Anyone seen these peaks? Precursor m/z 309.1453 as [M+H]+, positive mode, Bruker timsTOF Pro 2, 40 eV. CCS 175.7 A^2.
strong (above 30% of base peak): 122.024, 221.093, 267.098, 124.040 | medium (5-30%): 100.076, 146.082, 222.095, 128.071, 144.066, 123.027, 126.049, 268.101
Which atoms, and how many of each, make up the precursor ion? C15H21N2O5+. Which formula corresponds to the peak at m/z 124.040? C6H6NO2+. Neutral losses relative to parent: C3H6 (propene) to 267.098; C4H8O2 (C4H8O2) to 221.093. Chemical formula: C15H20N2O5. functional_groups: carboxylic acid; amide; alcohol; pyridine; piperidine. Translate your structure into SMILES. CC(C)Oc1ccc(C(=O)N2CCCC(O)(C(=O)O)C2)cn1.
